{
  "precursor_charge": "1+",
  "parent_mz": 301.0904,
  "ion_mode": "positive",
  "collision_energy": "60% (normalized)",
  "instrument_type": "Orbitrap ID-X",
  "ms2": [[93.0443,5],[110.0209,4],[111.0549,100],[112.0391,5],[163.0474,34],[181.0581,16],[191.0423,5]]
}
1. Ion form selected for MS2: [M+H]+
2. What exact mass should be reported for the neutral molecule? 300.0834
3. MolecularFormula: C12H11F3N4O2
4. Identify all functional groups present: amide, pyridine, pyrazole, trifluoromethyl
5. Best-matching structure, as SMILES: O=C(Cc1ccn(CC(F)(F)F)n1)Nc1ncccc1O
